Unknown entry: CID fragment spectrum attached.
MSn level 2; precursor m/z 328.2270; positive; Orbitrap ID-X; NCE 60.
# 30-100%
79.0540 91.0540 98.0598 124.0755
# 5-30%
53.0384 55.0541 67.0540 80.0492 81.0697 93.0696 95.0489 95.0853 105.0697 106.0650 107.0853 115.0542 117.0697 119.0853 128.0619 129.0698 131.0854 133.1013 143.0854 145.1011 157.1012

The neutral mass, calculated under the [M+H]+ assumption, is 328.2270 - 1.0073 = 327.2197 Da.
10 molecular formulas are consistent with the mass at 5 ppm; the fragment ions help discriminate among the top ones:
C21H29NO2 -0.3 ppm, 100%
C16H30ClN5 +2.3 ppm, 47%
C14H29N7S -2.4 ppm, 57%
C18H30FNO3 -3.8 ppm, 80%
C14H26FN7O +4.4 ppm, 91%
Chosen: C21H29NO2. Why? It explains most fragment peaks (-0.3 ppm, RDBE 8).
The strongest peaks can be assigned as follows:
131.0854 C10H11+, loss of C11H19NO2
124.0755 C7H10NO+, loss of C14H20O
105.0697 C8H9+, loss of C13H21NO2
98.0598 C5H8NO+, loss of C16H22O
93.0696 C7H9+, loss of C14H21NO2
91.0540 C7H7+, loss of C14H23NO2
79.0540 C6H7+, loss of C15H23NO2
Annotated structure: Norelgestromin (C21H29NO2), C#CC1(O)CCC2C3CCC4=CC(=NO)CCC4C3CCC21CC
Stereo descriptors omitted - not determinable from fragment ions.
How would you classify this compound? Lipids and lipid-like molecules > Steroids and steroid derivatives > Estrane steroids
